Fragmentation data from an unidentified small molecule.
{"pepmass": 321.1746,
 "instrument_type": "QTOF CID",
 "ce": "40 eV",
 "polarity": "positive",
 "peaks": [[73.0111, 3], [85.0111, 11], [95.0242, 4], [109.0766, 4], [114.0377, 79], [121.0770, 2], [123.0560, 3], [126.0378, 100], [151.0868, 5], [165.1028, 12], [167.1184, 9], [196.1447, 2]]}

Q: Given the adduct [M+H]+, what is the neutral mass? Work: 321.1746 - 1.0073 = 320.1673 Da.
Elemental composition C16H24N4OS (+0.8 ppm, RDBE 7), picked from 27 formulas within 10 ppm.
Main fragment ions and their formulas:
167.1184 C9H15N2O+, loss of C7H10N2S
165.1028 C9H13N2O+, loss of C7H12N2S
151.0868 C8H11N2O+, loss of C8H14N2S
126.0378 C6H8NS+, loss of C10H17N3O
114.0377 C5H8NS+, loss of C11H17N3O
109.0766 C6H9N2+, loss of C10H16N2OS
95.0242 C4H3N2O+, loss of C12H22N2S
Putative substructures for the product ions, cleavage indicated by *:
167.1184 *C1CCOC1c1ccnn1CC
165.1028 *C1CCOC1c1ccnn1CC
126.0378 *Cc1sc(C)nc1C
114.0377 *c1sc(C)nc1C
Output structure CCn1nccc1C1OCCC1CNCc1sc(C)nc1C, formula C16H24N4OS.
